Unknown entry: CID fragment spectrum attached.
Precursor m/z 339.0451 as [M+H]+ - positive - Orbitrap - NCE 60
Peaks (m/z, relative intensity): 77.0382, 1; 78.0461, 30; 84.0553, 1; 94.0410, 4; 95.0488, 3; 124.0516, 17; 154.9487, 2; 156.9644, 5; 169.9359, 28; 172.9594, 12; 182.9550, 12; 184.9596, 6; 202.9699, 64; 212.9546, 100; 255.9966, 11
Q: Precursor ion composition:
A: C13H16BrN4O2+
Q: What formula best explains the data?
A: C13H15BrN4O2
Q: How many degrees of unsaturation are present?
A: 8
Q: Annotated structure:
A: COc1cc(Br)cc(C(=O)NCCn2cnnc2C)c1
